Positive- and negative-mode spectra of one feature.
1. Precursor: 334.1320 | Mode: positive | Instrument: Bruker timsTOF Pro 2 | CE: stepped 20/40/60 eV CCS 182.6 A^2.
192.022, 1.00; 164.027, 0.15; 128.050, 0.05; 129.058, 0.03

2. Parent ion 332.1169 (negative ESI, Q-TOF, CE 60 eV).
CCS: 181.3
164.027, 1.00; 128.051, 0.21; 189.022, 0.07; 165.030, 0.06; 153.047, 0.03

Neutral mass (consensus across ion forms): 333.1247 from 334.1320 as [M+H]+, 333.1242 from 332.1169 as [M-H]-
Neutral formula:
C17H20ClN3O2
Identify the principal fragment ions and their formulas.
from the [M-H]- precursor, 189.022 C10H6ClN2-, 164.027 C9H7ClN-, 128.051 C9H6N-
Compound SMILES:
Cc1[nH]c2ccc(Cl)cc2c1C(=O)NC1CCC(=O)NC1(C)C
Record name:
5-chloro-N-(2,2-dimethyl-6-oxopiperidin-3-yl)-2-methyl-1H-indole-3-carboxamide
